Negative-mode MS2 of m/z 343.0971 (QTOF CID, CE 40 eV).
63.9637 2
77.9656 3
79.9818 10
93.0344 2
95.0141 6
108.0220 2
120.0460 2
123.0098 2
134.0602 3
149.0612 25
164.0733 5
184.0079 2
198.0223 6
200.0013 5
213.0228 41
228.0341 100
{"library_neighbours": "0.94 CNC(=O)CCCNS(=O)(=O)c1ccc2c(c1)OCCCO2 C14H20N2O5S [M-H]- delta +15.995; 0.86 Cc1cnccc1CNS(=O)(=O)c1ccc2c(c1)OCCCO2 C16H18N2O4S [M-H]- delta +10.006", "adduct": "[M-H]-", "neutral_mass": "344.1042", "candidate_formulas": "C14H20N2O6S (+0.5 ppm), C23H17FS (+2.5 ppm), C18H12N6O2 (+6.4 ppm), C16H18F2O6 (-8.0 ppm); 90 CHNOPSFCl formulas within 10 ppm", "formula": "C14H20N2O6S", "fragments": "228.0341 C9H10NO4S-, 213.0228 C9H9O4S-, 200.0013 C7H6NO4S-, 198.0223 C8H8NO3S-, 149.0612 C9H9O2-, 79.9818 H2NO2S-, 77.9656 NO2S-", "rdbe": "6", "smiles": "CONC(=O)CCCNS(=O)(=O)c1ccc2c(c1)OCCCO2"}
